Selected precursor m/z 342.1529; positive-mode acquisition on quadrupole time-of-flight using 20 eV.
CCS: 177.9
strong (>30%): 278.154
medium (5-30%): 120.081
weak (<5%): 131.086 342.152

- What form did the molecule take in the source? [M+H]+
- Calc. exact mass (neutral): 341.1449
- Which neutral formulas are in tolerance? C20H23NO2S (+2.0 ppm), C10H24N5O6P (-2.3 ppm), C7H20ClF4N9 (-3.0 ppm), C14H23ClF3N3O (-7.5 ppm), C12H21F6NO3 (+9.0 ppm); 49 CHNOPSFCl formulas within 10 ppm
- Anyone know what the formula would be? C20H23NO2S
- Can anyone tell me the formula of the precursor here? C20H24NO2S+
- Structure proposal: Cc1c(CS(C)=O)cccc1NC(=O)C1CCCc2ccccc21
